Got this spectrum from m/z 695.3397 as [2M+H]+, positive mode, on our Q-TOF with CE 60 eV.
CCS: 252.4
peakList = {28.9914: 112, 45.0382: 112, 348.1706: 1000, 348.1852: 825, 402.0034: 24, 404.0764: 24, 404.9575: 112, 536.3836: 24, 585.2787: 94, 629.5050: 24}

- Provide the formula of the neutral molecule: C18H25N3O2S
